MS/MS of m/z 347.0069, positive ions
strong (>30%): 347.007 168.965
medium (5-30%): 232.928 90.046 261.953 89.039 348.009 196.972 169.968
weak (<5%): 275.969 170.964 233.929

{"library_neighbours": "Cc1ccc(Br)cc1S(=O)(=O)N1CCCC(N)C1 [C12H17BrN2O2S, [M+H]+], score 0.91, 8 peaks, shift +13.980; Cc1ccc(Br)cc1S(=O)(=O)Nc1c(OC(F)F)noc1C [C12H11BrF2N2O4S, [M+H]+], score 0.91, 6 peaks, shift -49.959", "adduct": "[M+H]+", "formula": "C12H15BrN2O3S", "fragments": "275.969 C9H11BrNO2S+, 261.953 C8H9BrNO2S+, 232.928 C7H6BrO2S+, 168.965 C7H6Br+, 90.046 C7H6+, 89.039 C7H5+", "smiles": "CC(=O)NC1CN(S(=O)(=O)c2cccc(C)c2Br)C1", "instrument": "Bruker timsTOF Pro 2", "collision_energy": "20/40/60 eV combined", "ccs": "163.1"}
